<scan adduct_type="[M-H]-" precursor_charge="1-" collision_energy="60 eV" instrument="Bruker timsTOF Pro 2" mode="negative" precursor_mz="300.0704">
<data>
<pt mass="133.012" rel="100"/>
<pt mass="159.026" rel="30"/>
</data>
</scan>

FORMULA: C16H15NO3S
PRECURSOR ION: C16H14NO3S-
GROUPS: carboxylic acid; amide; benzene ring; pyrrolidine; thiophene
SMILES: O=C(O)C1CCN(C(=O)c2sccc2-c2ccccc2)C1
NAME: 1-(3-phenylthiophene-2-carbonyl)pyrrolidine-3-carboxylic acid
